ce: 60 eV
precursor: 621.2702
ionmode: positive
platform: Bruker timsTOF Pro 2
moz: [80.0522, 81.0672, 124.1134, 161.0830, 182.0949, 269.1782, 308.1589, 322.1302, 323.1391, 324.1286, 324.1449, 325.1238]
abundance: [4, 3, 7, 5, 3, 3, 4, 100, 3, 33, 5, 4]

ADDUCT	[2M+Na]+
FORMULA	C14H22ClN3O2
SMILES	CC(C)CC(O)CNC(=O)c1nc(C(C)C)ncc1Cl
NAME	5-chloro-N-(2-hydroxy-4-methylpentyl)-2-(propan-2-yl)pyrimidine-4-carboxamide
